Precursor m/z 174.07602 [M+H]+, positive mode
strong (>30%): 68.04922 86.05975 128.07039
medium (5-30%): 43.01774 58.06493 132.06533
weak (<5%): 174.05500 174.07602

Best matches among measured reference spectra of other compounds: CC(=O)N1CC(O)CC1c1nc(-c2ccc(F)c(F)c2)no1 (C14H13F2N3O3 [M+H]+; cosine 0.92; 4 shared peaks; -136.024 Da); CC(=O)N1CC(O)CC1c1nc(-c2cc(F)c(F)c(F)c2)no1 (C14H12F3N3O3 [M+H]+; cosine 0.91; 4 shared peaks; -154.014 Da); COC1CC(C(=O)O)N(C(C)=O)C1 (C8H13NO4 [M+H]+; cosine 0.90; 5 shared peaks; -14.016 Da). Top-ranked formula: C7H11NO4. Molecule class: Carboxylic acids and derivatives / Amino acids, peptides, and analogues. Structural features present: carboxylic acid; amide; alcohol; pyrrolidine. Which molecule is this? (2R,4S)-1-acetyl-4-hydroxypyrrolidine-2-carboxylic acid. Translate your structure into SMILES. N1(C(C)=O)CC(O)CC1C(=O)O. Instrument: Orbitrap ID-X. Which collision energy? stepped or merged NCE 20/30/60.
